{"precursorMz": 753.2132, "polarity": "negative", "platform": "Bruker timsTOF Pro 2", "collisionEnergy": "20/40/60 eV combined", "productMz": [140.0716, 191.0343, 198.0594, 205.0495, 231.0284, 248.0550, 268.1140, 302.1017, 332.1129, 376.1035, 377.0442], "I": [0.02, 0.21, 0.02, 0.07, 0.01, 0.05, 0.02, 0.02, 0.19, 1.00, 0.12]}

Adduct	[2M-H]-
Neutral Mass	377.1097
Formula	C19H20FNO4S
Name	2-{1-[4-(4-fluorophenyl)-5-methylthiophen-2-yl]-N-(oxan-4-yl)formamido}acetic acid
Smiles	c1(F)ccc(-c2cc(C(=O)N(CC(=O)O)C3CCOCC3)sc2C)cc1
